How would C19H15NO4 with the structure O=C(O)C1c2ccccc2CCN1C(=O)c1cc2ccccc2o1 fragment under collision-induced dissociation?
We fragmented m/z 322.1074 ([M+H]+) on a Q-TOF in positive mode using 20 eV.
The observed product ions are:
intense (> 30 %)	276.1031
moderate (5–30 %)	145.0289 132.0815
faint (≤ 5 %)	322.1082
